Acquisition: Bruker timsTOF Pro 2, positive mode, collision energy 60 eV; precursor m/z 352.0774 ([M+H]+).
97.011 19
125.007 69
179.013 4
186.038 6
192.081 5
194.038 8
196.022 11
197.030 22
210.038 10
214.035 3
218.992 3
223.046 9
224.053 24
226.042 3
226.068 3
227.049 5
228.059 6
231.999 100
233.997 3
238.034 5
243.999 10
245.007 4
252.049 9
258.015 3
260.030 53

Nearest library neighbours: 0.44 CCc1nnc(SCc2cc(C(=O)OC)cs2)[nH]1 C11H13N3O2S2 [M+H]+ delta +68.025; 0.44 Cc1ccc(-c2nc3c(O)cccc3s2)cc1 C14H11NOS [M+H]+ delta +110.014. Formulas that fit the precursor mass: C17H18ClNO3S (+1.5 ppm), C12H19Cl2N5OS (+4.0 ppm), C23H13NOS (-4.7 ppm), C15H15ClFN5S (-5.6 ppm), C11H18Cl2F3N3O2 (-7.7 ppm); 111 CHNOPSFCl formulas within 10 ppm. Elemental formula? C17H18ClNO3S. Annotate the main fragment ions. 260.030 C14H11ClNS+; 231.999 C12H7ClNS+; 224.053 C14H10NS+; 125.007 C6H5OS+; 97.011 C5H5S+. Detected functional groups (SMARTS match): amide, methoxy, benzene ring, thiophene, aryl chloride. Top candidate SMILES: COCc1ccsc1C(=O)N1CCCc2c(Cl)ccc(OC)c21.
